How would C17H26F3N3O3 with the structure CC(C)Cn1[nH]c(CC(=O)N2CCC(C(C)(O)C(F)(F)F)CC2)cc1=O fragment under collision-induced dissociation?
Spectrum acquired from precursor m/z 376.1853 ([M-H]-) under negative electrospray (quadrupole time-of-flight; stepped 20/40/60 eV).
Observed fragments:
S [>30%]: [179.082 [C9H11N2O2-] 306.182 [C16H24N3O3-] 376.185 [C17H25F3N3O3-]]
M [5-30%]: [122.012 [C5H2N2O2-]]
W [<5%]: [264.173]
